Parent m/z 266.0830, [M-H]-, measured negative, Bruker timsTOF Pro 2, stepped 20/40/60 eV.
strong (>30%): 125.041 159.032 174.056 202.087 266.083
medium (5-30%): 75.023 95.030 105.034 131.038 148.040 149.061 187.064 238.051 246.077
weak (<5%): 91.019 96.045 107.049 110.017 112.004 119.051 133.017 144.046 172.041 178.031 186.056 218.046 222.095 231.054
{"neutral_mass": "267.0907", "precursor_ion": "C13H13FNO4-", "fragments": "174.056 C10H8NO2-; 159.032 C9H5NO2-; 125.041 C7H6FO-", "formula": "C13H14FNO4", "rdbe": "7", "groups": "carboxylic acid; amide; methoxy; benzene ring; aryl fluoride", "smiles": "COc1cccc(C(=O)NC2(C(=O)O)CCC2)c1F"}
